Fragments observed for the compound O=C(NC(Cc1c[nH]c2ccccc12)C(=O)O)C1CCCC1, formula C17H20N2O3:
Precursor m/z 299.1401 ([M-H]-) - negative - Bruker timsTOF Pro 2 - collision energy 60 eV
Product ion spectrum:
Ion m/z	rel. int.	ion
74.024	11	C2H4NO2-
108.083	4	C7H10N-
112.077	26	C6H10NO-
115.042	2
116.050	100	C8H6N-
124.076	2	C7H10NO-
128.049	5	C9H6N-
130.065	28	C9H8N-
140.050	3	C10H6N-
142.065	33	C10H8N-
152.071	4	C8H10NO2-
159.094	4	C10H11N2-
